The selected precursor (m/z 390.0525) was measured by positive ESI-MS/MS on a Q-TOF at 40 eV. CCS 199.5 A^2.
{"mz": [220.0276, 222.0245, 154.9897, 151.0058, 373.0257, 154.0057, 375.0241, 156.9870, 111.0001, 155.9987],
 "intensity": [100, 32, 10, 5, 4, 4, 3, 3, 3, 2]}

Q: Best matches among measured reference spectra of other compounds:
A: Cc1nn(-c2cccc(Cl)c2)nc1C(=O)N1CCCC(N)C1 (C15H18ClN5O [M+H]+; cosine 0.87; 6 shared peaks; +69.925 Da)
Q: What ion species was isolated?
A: [M+H]+
Q: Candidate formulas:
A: C13H22ClFNO3PS2 (+0.2 ppm), C17H13Cl2N5O2 (+1.5 ppm), C19H13ClFNO5 (-3.6 ppm); 201 CHNOPSFCl formulas within 10 ppm
Q: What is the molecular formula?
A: C17H13Cl2N5O2
Q: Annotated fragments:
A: 373.0257 C17H11Cl2N4O2+, 220.0276 C10H7ClN3O+, 154.0057 C7H5ClNO+, 151.0058 C7H4ClN2+
Q: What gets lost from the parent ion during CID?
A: H3N (ammonia) to 373.0257
Q: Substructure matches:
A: amide, benzene ring, aryl chloride
Q: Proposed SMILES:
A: c1(C(=O)Nc2ccc(C(N)=O)c(Cl)c2)nn(-c2cccc(Cl)c2)nc1C
